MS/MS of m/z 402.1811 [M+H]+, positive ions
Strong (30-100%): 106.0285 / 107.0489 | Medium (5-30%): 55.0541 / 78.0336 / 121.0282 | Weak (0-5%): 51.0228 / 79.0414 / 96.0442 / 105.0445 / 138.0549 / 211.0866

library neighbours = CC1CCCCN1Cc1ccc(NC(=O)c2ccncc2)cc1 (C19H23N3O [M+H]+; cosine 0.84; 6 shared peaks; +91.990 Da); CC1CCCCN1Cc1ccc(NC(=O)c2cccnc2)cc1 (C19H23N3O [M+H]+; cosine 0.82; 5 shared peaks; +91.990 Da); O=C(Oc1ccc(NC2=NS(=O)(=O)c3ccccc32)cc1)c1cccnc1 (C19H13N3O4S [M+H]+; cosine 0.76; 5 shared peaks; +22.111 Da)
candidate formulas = C16H33ClFN3OS2 (+0.2 ppm), C24H23N3O3 (-0.3 ppm), C17H28FN5OS2 (+4.7 ppm); 53 CHNOPSFCl formulas within 5 ppm
formula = C24H23N3O3
rdbe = 15
smiles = O=C(Nc1ccc(CNC(=O)c2ccccc2OCC2CC2)cc1)c1ccncc1
instrument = Orbitrap ID-X
collision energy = NCE 60%
